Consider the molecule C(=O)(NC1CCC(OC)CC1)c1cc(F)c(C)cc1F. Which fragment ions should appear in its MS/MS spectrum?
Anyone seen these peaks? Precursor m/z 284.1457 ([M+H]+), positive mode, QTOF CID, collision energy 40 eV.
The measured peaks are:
172.0575 150
155.0308 999
129.0513 45
127.0358 123
81.0706 527
79.0553 241
77.0397 32
CCS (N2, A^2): 165.9
